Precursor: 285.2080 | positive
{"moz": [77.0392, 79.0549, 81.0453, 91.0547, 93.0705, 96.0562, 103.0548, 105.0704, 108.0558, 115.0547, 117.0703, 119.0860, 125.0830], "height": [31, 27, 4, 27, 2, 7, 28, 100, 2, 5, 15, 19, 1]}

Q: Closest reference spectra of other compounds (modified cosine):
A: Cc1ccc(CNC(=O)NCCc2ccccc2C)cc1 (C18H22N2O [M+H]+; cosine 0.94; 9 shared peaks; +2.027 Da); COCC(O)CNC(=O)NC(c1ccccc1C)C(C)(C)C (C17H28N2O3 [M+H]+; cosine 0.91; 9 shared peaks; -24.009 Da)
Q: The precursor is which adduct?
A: [M+H]+
Q: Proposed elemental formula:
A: C17H24N4
Q: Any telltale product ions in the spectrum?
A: 91.0547 = benzyl/tropylium; 77.0392 = phenyl
Q: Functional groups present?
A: secondary amine; benzene ring; pyrimidine
Q: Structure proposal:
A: CC(C)(C)C(NCc1nccc(N)n1)c1ccccc1C
Q: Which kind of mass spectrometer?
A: Bruker timsTOF Pro 2
Q: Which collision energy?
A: 60 eV
Q: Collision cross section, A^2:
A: 171.3
